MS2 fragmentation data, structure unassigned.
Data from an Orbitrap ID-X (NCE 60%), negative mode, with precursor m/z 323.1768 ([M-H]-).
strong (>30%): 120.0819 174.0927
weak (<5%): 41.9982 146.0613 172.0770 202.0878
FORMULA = C20H24N2O2
SMILES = Cc1cc(C)cc(NC(=O)CCC(=O)Nc2cc(C)cc(C)c2)c1
NAME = N,N'-bis(3,5-dimethylphenyl)butanediamide
